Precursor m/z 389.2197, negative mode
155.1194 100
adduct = [M+HCOO]-
neutral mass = 344.2212
formula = C19H28N4O2
fragments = 155.1194 C8H15N2O-
smiles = O=C(NCCNC(=O)C1CCCC1)NC1CCN(c2ccccc2)C1
instrument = Bruker timsTOF Pro 2
collision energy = 40 eV
ccs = 204.9
